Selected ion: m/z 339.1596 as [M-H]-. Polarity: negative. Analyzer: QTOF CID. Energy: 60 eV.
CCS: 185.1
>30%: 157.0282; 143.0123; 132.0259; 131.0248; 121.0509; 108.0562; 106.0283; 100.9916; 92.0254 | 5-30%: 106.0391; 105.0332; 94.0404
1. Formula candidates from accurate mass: C16H25ClN4O2 (+0.8 ppm), C16H24F4O3 (+2.1 ppm), C14H29FN2O2S2 (+4.2 ppm), C18H25FO5 (-5.1 ppm), C19H23F3O2 (+5.5 ppm); 47 CHNOPSFCl formulas within 10 ppm
2. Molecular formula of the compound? C16H25ClN4O2
3. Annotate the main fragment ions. 157.0282 C5H6ClN4-; 143.0123 C4H4ClN4-; 121.0509 C5H5N4-; 108.0562 C5H6N3-; 106.0391 C5H4N3-; 94.0404 C4H4N3-; 92.0254 C4H2N3-
4. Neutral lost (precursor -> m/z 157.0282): C11H18O2
5. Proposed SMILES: CC(O)(CNc1ncc(Cl)c(NCC(C)(O)C2CC2)n1)C1CC1
